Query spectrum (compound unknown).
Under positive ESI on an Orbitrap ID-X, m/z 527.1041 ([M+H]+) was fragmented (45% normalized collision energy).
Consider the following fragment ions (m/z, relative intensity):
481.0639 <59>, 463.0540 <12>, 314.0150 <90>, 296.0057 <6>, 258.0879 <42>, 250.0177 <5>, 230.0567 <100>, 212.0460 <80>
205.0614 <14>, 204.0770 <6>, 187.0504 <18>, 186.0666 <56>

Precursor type [M+H]+; M(neutral) = 527.1041 - 1.0073 = 526.0968 Da.
Accurate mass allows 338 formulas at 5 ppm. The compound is C24H17ClF2N6O4 (+0.1 ppm, 18 rings plus double bonds).
Breaking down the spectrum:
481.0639 C22H12ClF2N6O3+, loss of ethanol (C2H6O)
250.0177 C11H6ClFN3O+, loss of C13H12FN3O3
212.0460 C11H6N3O2+, loss of C13H12ClF2N3O2
204.0770 C10H10N3O2+, loss of C14H8ClF2N3O2
186.0666 C10H8N3O+, loss of C14H10ClF2N3O3
Give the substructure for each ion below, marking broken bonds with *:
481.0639 *C(=O)c1cnn(-c2ccccc2)c1NC(=O)c1cc2nc(-c3ccco3)cc(C(F)(F)Cl)n2n1
204.0770 *Nc1c(C(=O)O*)cnn1-c1ccccc1
On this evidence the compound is Mycro3 (C24H17ClF2N6O4), SMILES CCOC(=O)c1cnn(-c2ccccc2)c1NC(=O)c1cc2nc(-c3ccco3)cc(C(F)(F)Cl)n2n1.
Remember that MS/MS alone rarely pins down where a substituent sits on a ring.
